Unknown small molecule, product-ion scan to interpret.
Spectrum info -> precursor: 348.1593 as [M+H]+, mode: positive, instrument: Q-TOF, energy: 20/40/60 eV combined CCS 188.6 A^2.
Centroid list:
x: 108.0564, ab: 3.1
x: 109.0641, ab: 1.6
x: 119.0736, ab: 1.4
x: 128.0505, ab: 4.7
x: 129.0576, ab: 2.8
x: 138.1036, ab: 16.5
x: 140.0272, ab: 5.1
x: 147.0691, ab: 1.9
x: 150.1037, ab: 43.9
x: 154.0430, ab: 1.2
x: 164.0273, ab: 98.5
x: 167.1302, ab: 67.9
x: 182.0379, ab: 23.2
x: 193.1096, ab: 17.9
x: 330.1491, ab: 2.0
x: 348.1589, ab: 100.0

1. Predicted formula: C17H22ClN5O
2. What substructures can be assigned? amide; aniline nitrogen; benzene ring; aryl chloride
3. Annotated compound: 5-chloro-2-(ethylamino)-N-(2-{5H,6H,7H,8H-[1,2,4]triazolo[4,3-a]pyridin-3-yl}ethyl)benzamide
4. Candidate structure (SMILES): CCNc1ccc(Cl)cc1C(=O)NCCc1nnc2n1CCCC2
